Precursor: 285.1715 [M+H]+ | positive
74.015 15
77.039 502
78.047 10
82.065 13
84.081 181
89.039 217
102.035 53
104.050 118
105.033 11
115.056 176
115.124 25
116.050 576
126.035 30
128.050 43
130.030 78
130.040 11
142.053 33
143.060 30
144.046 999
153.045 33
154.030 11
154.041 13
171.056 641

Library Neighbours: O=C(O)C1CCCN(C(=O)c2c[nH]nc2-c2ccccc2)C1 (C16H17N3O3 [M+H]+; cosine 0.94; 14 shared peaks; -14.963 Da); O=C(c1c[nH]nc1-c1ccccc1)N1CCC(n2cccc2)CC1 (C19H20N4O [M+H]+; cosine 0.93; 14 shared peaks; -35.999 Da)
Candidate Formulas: C16H20N4O (+1.8 ppm), C12H25FO6 (+2.5 ppm), C14H25N2O2P (-4.0 ppm); 16 CHNOPSFCl formulas within 10 ppm
Formula: C16H20N4O
Fragments: 171.056 C10H7N2O+; 84.081 C5H10N+; 77.039 C6H5+
Groups: amide; secondary amine; benzene ring; pyrrolidine; pyrazole
Smiles: CNCC1CCN(C(=O)c2c[nH]nc2-c2ccccc2)C1
Instrument: Bruker timsTOF Pro 2
Collision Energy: 60 eV
Ccs: 164.9
